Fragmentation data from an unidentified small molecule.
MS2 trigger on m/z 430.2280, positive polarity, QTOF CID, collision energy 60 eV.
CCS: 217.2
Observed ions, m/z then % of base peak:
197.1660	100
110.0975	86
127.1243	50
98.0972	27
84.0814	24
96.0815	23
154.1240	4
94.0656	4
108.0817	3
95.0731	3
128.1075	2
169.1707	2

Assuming [M+H]+, subtracting the adduct gives 430.2280 - 1.0073 = 429.2207 Da for the neutral.
Elemental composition C22H31N5O2S (+2.0 ppm, RDBE 10), picked from 91 formulas within 10 ppm.
Identify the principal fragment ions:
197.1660 C11H21N2O+, loss of C11H11N3OS
154.1240 C9H16NO+, loss of C13H16N4OS
127.1243 C7H15N2+, loss of C15H17N3O2S
110.0975 C7H12N+, loss of C15H20N4O2S
98.0972 C6H12N+, loss of C16H20N4O2S
96.0815 C6H10N+, loss of C16H22N4O2S
94.0656 C6H8N+, loss of C16H24N4O2S
84.0814 C5H10N+, loss of C17H22N4O2S; tetrahydropyridinium (piperidine type)
Structure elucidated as CCc1ccc(NC(=O)c2nnc(CN3CCCC(CNC(=O)C(C)C)C3)s2)cc1; its formula is C22H31N5O2S.
Remember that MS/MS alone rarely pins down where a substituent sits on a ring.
